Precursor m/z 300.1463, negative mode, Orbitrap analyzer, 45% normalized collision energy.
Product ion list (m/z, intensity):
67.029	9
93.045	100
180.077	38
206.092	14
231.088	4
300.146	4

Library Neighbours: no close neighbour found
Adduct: [M-H]-
Neutral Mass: 301.1539
Formula: C15H19N5O2
Precursor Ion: C15H18N5O2-
Fragments: 206.092 C10H12N3O2-, 180.077 C8H10N3O2-, 93.045 C5H5N2-, 67.029 C3H3N2-
Smiles: COCc1cc(=O)nc(N2CCN(c3ccccn3)CC2)[nH]1
